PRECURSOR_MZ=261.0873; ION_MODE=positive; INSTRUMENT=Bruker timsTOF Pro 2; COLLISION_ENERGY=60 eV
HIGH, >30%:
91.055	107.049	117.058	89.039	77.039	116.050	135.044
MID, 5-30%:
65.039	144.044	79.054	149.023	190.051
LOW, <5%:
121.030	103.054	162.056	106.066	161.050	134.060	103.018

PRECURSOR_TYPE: [M+H]+
State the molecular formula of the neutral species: C13H12N2O4
Proposed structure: c1(C(=O)OC(C)C(N)=O)ccc(-c2cnco2)cc1
